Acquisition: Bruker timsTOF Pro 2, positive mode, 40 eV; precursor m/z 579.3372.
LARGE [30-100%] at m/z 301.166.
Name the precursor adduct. [2M+Na]+. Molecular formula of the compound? C14H22N4O2. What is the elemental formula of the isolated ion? C28H44N8NaO4+.
